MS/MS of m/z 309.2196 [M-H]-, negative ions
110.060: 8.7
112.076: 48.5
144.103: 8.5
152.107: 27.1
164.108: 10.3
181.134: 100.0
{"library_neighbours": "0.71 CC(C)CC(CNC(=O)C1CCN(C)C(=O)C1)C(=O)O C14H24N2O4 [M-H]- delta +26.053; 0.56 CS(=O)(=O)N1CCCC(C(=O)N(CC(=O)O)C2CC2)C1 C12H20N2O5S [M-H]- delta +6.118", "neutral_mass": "310.2256", "formula": "C17H30N2O3", "smiles": "CCC(C)(C)C(O)C(=O)N1CCCC(C(=O)NCC2CC2)C1", "instrument": "Bruker timsTOF Pro 2", "collision_energy": "40 eV", "ccs": "176.9"}
